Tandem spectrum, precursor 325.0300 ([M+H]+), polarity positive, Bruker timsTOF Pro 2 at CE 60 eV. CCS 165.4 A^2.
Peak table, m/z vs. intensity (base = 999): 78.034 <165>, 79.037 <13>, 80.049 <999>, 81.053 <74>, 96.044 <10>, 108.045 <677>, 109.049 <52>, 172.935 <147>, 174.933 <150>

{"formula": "C12H13BrN4O2", "fragments": "172.935 C4H2BrN2O+; 108.045 C6H6NO+; 80.049 C5H6N+; 78.034 C5H4N+", "smiles": "CCOc1ncccc1CNC(=O)c1[nH]ncc1Br"}
